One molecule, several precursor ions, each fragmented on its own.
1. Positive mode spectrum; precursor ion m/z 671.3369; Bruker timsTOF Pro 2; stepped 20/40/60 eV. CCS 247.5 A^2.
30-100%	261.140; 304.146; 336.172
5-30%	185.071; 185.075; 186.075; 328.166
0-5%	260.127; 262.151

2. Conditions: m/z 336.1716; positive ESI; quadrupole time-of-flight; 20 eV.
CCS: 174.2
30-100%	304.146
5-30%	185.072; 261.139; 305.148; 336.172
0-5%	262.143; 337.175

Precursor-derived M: 335.1648 from 671.3369 as [2M+H]+; 335.1643 from 336.1716 as [M+H]+.
{"formula": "C20H21N3O2", "fragments": "from the [M+H]+ precursor, 304.146 C19H18N3O+; 185.072 C11H9N2O+", "smiles": "COCc1cccc(CNC(=O)c2ccc(-n3nccc3C)cc2)c1"}
